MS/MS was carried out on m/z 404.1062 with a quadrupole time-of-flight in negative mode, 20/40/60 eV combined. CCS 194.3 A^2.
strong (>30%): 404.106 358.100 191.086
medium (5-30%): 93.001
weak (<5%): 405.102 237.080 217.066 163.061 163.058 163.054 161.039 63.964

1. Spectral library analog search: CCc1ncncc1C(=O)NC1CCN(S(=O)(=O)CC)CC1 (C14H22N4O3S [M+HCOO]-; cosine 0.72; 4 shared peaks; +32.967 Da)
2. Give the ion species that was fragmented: [M+HCOO]-
3. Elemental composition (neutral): C15H22ClN3O3S
4. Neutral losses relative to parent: CH2O2 (formic acid from the adduct) to 358.100
5. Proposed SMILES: CCS(=O)(=O)N1CCC(NC(=O)NCc2ccccc2Cl)CC1
